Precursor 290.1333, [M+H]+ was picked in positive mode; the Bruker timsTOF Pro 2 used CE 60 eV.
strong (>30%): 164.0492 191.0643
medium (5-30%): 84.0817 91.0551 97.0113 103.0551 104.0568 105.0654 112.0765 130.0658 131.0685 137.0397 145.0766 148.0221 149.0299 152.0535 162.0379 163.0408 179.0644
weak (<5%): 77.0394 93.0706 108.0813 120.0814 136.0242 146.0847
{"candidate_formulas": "C11H22ClF2NO3 (+1.4 ppm), C10H22F2NO4P (+2.0 ppm), C20H16FN (-2.3 ppm), C14H24ClNOS (-2.4 ppm), C15H19N3OS (+3.9 ppm); 27 CHNOPSFCl formulas within 10 ppm", "formula": "C15H19N3OS", "diagnostic_ions": "84.0817 = tetrahydropyridinium (piperidine type); 77.0394 = phenyl", "rdbe": "8", "smiles": "Cc1ccc2sc(NCC3CCCNC3=O)nc2c1C", "name": "3-{[(4,5-dimethyl-1,3-benzothiazol-2-yl)amino]methyl}piperidin-2-one"}
